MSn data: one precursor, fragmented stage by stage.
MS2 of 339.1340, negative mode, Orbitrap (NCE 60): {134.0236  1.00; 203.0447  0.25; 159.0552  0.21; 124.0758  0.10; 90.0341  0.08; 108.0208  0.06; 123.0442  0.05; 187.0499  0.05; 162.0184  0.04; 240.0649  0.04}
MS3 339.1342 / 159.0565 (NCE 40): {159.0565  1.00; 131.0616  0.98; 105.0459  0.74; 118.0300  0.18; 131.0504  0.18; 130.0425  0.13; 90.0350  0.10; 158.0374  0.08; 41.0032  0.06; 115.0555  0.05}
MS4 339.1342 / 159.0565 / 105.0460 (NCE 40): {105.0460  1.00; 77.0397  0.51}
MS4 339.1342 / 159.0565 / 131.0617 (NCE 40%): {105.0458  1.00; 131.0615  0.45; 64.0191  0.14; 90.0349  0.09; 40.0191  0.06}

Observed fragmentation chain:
C19H19N2O4-, minus C10H12O3 gives C9H7N2O-, minus C3H2O gives C6H5N2-
C19H19N2O4-, minus C10H12O3 gives C9H7N2O-, minus CO gives C8H7N2-
- Determine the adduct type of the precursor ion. [M-H]-
- Determine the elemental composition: C19H20N2O4
- Any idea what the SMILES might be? CCOc1ccc(-c2n[nH]c(C)c2Oc2cccc(OC)c2)c(O)c1
